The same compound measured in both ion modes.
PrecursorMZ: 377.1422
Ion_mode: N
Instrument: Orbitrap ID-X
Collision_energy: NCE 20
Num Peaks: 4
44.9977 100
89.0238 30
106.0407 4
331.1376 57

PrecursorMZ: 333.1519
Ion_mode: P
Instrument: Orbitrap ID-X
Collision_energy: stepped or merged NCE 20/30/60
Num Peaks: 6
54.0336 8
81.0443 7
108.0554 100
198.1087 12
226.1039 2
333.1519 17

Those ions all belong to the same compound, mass 332.1440 from 377.1422 as [M+HCOO]-; 332.1446 from 333.1519 as [M+H]+.
Neutral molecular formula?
C17H18F2N4O
Annotate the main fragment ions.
from the [M+HCOO]- precursor, 331.1376 C17H17F2N4O-; 106.0407 C5H4N3-
Propose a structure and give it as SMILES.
O=C(C1NCc2[nH]ncc21)N1CCC(c2cccc(F)c2F)CC1
